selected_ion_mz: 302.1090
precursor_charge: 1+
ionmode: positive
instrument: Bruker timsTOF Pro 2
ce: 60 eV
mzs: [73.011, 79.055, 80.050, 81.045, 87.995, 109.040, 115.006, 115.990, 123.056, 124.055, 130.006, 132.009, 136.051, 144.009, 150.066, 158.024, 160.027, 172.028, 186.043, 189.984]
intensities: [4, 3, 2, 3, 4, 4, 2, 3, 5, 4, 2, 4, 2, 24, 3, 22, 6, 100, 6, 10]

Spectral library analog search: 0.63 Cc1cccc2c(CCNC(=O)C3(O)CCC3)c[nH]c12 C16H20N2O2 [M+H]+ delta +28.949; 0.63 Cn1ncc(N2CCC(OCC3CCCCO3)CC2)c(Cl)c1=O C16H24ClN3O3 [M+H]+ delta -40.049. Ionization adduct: [M+H]+. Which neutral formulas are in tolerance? C13H20ClN3OS (+0.5 ppm), C11H13F6N3 (+1.2 ppm), C10H21ClFN3O2S (-3.3 ppm), C12H25Cl2NOS (-5.5 ppm); 36 CHNOPSFCl formulas within 10 ppm. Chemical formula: C13H20ClN3OS. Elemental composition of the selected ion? C13H21ClN3OS+. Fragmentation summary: 186.043 C7H9ClN3O+; 172.028 C6H7ClN3O+; 144.009 C5H5ClN2O+. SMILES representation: CCC1(CC)CN(c2cnn(C)c(=O)c2Cl)CCS1.
